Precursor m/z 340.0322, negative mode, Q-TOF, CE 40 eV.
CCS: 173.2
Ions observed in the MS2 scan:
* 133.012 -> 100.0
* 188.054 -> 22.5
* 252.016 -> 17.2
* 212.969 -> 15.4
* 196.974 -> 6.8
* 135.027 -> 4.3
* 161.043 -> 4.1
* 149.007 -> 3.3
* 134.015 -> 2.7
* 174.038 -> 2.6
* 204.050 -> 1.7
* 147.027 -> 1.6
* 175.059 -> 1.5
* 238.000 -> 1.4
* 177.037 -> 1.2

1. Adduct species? [M-H]-
2. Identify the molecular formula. C14H15NO5S2
3. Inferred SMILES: CC1OCCN(S(=O)(=O)c2csc3ccccc23)C1C(=O)O
4. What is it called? (2R,3S)-4-(1-benzothiophene-3-sulfonyl)-2-methylmorpholine-3-carboxylic acid
